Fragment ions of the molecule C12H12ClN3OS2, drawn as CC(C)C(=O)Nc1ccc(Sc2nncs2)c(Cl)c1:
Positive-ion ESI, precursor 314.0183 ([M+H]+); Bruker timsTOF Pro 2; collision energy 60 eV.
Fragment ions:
tall: 123.014, 127.019, 157.983
medium: 92.050, 100.008, 114.011, 180.990
short: 87.002, 122.007, 130.972, 137.018, 152.014
CCS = 173.4
